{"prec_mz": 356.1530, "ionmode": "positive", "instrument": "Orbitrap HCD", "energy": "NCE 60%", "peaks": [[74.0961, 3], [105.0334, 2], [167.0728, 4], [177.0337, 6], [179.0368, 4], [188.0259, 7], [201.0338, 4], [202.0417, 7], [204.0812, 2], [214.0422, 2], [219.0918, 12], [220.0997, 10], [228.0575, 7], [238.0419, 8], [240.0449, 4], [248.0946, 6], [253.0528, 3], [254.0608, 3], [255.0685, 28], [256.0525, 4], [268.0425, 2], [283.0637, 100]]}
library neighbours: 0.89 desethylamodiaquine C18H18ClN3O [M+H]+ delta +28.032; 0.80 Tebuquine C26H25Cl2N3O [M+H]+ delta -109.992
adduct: [M+H]+
neutral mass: 355.1451
formula: C20H22ClN3O
fragments: 283.0637 C16H12ClN2O+; 255.0685 C15H12ClN2+; 238.0419 C15H9ClN+; 220.0997 C15H12N2+; 219.0918 C15H11N2+
name: amodiaquine
smiles: CCN(CC)Cc1cc(Nc2ccnc3cc(Cl)ccc23)ccc1O
